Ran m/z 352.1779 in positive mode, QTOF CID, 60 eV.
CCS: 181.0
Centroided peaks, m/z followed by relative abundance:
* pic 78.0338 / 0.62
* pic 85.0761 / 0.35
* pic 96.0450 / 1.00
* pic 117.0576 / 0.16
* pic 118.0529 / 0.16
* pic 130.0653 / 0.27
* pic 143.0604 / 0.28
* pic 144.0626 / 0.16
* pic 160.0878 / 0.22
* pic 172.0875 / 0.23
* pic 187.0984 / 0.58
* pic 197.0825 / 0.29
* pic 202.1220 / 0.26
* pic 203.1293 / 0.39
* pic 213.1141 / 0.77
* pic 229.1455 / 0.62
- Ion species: [M+H]+
- Molecular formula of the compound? C19H21N5O2
- Precursor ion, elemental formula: C19H22N5O2+
- Which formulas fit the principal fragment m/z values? 213.1141 C12H13N4+, 96.0450 C5H6NO+, 78.0338 C5H4N+
- Neutral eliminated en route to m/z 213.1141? C7H9NO2
- Unsaturation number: 12
- Which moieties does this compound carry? amide, benzene ring, pyridine
- Inferred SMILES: CC(Oc1cccnc1)C(=O)Nc1ccccc1-c1nc(C(C)C)n[nH]1
